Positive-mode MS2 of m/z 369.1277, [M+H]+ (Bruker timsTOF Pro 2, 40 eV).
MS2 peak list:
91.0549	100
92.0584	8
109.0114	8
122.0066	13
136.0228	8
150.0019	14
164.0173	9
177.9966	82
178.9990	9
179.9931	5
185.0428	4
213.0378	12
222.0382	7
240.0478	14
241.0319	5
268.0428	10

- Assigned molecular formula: C20H20N2O3S
- Compound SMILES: O=C(NC1CCCC1OCc1ccccc1)c1ncoc1-c1cccs1
